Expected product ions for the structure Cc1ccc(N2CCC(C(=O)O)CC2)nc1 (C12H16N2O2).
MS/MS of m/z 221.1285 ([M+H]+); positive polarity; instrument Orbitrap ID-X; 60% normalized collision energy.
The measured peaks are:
55.0542 (9, C4H7+), 65.0386 (11, C5H5+), 67.0542 (6, C5H7+), 92.0496 (9, C6H6N+), 93.0575 (5, C6H7N+), 94.0653 (4, C6H8N+), 108.0684 (7, C6H8N2+), 109.0761 (7, C6H9N2+), 110.0602 (39, C6H8NO+), 121.0763 (100, C7H9N2+), 132.0686 (3, C8H8N2+), 133.0763 (7, C8H9N2+), 135.0920 (3, C8H11N2+), 145.0764 (6, C9H9N2+), 146.0842 (4, C9H10N2+), 147.0920 (28, C9H11N2+), 151.0499 (4), 159.0922 (6, C10H11N2+), 173.1079 (24, C11H13N2+), 175.1237 (5, C11H15N2+)
